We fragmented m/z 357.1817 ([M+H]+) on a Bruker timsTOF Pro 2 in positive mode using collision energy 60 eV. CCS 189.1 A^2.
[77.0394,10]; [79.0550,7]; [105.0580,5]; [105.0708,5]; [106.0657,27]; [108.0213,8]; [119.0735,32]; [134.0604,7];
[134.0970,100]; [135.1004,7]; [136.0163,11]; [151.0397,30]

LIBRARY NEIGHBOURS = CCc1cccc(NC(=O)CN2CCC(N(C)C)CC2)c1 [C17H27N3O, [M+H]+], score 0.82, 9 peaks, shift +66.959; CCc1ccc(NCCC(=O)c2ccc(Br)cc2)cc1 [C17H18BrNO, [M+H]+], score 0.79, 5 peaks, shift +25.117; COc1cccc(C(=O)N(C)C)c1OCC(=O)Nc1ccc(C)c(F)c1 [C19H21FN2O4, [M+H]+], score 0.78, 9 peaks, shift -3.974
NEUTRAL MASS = 356.1736
FORMULA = C20H24N2O4
PRECURSOR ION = C20H25N2O4+
DIAGNOSTIC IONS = 77.0394 = phenyl
RDBE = 10
SMILES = CN(C)C(=O)c1cccc(OC)c1OCC(=O)Nc1ccc(CC)cc1
